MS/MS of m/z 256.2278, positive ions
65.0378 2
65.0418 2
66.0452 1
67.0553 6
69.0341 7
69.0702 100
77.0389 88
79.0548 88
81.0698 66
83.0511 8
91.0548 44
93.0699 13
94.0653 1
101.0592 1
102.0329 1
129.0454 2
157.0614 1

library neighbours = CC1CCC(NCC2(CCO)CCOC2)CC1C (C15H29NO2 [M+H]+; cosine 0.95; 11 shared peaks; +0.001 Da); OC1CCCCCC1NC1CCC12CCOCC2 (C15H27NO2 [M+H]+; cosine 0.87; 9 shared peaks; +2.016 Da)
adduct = [M+H]+
formula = C15H29NO2
precursor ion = C15H30NO2+
smiles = CC1CCCC(NCC2(CCO)CCOC2)C1C
name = 2-(3-{[(2,3-dimethylcyclohexyl)amino]methyl}oxolan-3-yl)ethan-1-ol
instrument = Bruker timsTOF Pro 2
collision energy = 60 eV
ccs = 161.4
